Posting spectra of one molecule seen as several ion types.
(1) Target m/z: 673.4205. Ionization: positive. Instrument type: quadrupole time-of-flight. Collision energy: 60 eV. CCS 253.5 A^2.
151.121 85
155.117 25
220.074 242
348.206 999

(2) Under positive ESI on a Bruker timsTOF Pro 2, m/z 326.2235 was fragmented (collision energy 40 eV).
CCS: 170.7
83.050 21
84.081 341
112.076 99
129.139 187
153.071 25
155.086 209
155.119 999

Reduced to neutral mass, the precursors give 325.2156 from 673.4205 as [2M+Na]+; 325.2162 from 326.2235 as [M+H]+.
Q: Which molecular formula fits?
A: C20H27N3O
Q: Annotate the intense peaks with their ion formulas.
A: from the [M+H]+ precursor, 155.119 C8H15N2O+, 155.086 C12H11+, 129.139 C7H17N2+, 112.076 C6H10NO+, 84.081 C5H10N+
Q: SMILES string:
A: CN(C)CC1CCN(C(=O)NCCc2ccc3ccccc3c2)C1
Q: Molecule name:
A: 3-[(dimethylamino)methyl]-N-[2-(naphthalen-2-yl)ethyl]pyrrolidine-1-carboxamide
